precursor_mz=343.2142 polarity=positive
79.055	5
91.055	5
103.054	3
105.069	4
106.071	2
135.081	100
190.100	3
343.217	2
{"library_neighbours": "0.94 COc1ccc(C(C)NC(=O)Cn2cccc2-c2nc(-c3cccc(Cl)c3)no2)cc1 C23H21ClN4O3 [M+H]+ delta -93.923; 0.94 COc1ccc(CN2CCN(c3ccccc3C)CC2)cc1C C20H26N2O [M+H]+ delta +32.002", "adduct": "[M+H]+", "formula": "C19H26N4O2", "diagnostic_ions": "91.055 = benzyl/tropylium", "smiles": "COc1ccc(CNC2CCC(=O)N(C)C2c2ccnn2C)c(C)c1", "instrument": "Bruker timsTOF Pro 2", "collision_energy": "stepped 20/40/60 eV", "ccs": "272.4"}
